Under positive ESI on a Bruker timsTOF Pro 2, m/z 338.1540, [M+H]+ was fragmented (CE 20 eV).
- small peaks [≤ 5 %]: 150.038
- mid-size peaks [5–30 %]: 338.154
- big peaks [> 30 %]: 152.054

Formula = C16H23N3O3S
Fragments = 152.054 C8H10NS+; 150.038 C8H8NS+
Smiles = c1(C(NC(=O)C2CCCN(C(=O)OC)C2)C2CC2)ncc(C)s1
